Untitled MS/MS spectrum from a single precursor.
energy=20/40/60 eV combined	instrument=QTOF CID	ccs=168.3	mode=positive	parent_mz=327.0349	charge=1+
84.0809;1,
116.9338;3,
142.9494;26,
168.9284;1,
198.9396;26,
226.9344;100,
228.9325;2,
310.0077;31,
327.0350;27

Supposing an [M+H]+ ion, M works out to 327.0349 - 1.0073 = 326.0276 Da.
Allowing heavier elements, C13H15BrN2O3 fits at +3.1 ppm (RDBE 7).
With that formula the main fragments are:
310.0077 C13H13BrNO3+, loss of ammonia (H3N)
226.9344 C8H4BrO3+, loss of C5H12N2
198.9396 C7H4BrO2+, loss of C6H12N2O
142.9494 C5H4Br+, loss of C8H12N2O3
The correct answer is 1-(7-bromo-1,3-dioxaindane-5-carbonyl)piperidin-3-amine, C13H15BrN2O3, SMILES NC1CCCN(C(=O)c2cc(Br)c3c(c2)OCO3)C1.
